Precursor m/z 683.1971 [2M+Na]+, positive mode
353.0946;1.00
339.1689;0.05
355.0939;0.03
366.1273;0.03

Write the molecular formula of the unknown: C17H18N2O3S
The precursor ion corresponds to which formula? C34H36N4NaO6S2+
Which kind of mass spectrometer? Bruker timsTOF Pro 2
CE: 20 eV
CCS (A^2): 249.1
